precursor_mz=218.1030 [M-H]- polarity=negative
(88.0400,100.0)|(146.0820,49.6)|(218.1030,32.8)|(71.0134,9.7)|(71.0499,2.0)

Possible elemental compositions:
C9H17NO5 (-1.8 ppm), C5H13F4N5 (-2.0 ppm), C10H18FNOS (+4.4 ppm)
Assigned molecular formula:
C9H17NO5
Annotate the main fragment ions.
146.0820 C6H12NO3-; 88.0400 C3H6NO2-; 71.0134 C3H3O2-
To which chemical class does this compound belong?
Alcohols and polyols
Compound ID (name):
pantothenic acid
Give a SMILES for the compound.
C(=O)(O)CCNC(=O)C(O)C(C)(C)CO
Source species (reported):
Caenorhabditis elegans
Instrument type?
Orbitrap ID-X
Collision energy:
NCE 20%
